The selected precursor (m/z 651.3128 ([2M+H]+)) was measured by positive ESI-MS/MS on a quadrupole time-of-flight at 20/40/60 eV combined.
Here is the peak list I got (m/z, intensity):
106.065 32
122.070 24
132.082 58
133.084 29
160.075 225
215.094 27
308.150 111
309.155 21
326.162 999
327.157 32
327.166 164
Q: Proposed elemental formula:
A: C17H19N5O2
Q: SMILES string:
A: N(C(=O)c1cc(C)nc(NC)n1)C1CCN(c2ccccc2)C1=O
